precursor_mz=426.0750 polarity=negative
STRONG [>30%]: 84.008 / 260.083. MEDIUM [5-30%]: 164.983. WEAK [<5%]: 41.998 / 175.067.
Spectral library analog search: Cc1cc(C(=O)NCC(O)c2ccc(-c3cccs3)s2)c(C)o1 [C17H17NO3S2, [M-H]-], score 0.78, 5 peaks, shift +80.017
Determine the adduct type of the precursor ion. [M-H]-
Proposed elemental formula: C21H18FN3O2S2
Functional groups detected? amide; alcohol; benzene ring; thiophene; pyrazole; aryl fluoride
Structure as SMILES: Cn1nc(-c2ccc(F)cc2)cc1C(=O)NCC(O)c1ccc(-c2cccs2)s1
Instrument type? Orbitrap ID-X
Collision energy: NCE 30%
